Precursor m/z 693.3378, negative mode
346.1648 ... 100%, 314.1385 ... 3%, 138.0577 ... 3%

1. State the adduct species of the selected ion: [2M-H]-
2. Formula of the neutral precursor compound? C19H25NO5
3. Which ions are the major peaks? 346.1648 C19H24NO5-, 314.1385 C18H20NO4-
4. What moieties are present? carboxylic acid; amide; methoxy; benzene ring; pyrrolidine
5. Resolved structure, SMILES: COc1ccc(C2CCCN2C(=O)C2CCC(C(=O)O)C2)c(OC)c1
6. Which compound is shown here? rac-(1R,3S)-3-[2-(2,4-dimethoxyphenyl)pyrrolidine-1-carbonyl]cyclopentane-1-carboxylic acid
7. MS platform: Bruker timsTOF Pro 2
8. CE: stepped 20/40/60 eV
9. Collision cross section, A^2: 271.2
